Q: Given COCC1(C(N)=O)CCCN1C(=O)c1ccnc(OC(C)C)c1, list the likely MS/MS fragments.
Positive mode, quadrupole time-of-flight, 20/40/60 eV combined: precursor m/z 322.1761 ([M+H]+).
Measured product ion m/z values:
94.0294 19 C5H4NO+
122.0243 48 C6H4NO2+
203.0822 9 C11H11N2O2+
235.1088 100 C12H15N2O3+
248.1038 5 C12H14N3O3+
263.1034 10 C13H15N2O4+
280.1300 4 C13H18N3O4+
322.1769 5 C16H24N3O4+
CCS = 178.1
